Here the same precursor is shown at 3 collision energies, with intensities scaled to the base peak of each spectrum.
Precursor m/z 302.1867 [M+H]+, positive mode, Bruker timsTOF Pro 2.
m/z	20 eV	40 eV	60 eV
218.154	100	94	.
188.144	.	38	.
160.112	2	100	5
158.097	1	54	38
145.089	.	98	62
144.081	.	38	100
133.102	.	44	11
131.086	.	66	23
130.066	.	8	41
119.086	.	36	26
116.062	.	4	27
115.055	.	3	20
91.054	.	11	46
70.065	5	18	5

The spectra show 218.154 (C14H20NO+) as the strongest signal at low energy, with 144.081 (C10H10N+) taking its place at high energy.
formula: C17H23N3O2
smiles: Cc1ccc(C)c(C2CN(Cc3nnc(C)o3)C(C)CO2)c1
